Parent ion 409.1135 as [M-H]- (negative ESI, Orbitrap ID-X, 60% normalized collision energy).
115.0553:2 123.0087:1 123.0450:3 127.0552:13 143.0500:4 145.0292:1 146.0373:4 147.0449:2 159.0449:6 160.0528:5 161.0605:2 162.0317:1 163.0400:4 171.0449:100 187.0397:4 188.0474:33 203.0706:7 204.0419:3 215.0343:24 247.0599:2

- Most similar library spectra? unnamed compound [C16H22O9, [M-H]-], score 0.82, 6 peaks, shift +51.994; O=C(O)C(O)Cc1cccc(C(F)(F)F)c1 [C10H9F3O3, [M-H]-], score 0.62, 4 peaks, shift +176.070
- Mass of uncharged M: 410.1213
- Formula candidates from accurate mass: C14H27N4O4PS2 (-0.9 ppm), C19H22O10 (-1.3 ppm), C21H25ClFO3P (-1.5 ppm), C24H18N4OS (+1.6 ppm), C15H24ClFN4O4S (+4.1 ppm); 104 CHNOPSFCl formulas within 5 ppm
- Neutral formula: C19H22O10
- Annotated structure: COc1cc(-c2c(C)cc(O)cc2OC2OC(CO)C(O)C(O)C2O)oc(=O)c1
- Give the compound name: Aloenin
